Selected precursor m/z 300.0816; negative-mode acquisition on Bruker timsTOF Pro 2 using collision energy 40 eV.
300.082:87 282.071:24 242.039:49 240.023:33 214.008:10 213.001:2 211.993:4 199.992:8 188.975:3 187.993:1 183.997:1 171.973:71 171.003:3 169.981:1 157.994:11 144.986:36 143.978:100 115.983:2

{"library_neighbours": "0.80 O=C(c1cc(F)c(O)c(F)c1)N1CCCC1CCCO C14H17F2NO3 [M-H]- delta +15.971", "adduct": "[M-H]-", "formula": "C14H17ClFNO3", "fragments": "282.071 C14H14ClFNO2-, 242.039 C11H10ClFNO2-, 240.023 C11H8ClFNO2-, 214.008 C9H6ClFNO2-, 171.973 C7H2ClFO2-, 157.994 C7H4ClFO-, 144.986 C6H3ClFO-, 143.978 C6H2ClFO-", "rdbe": "6", "smiles": "c1(Cl)cc(C(=O)N2CCCC2C(C)(C)O)cc(F)c1O"}
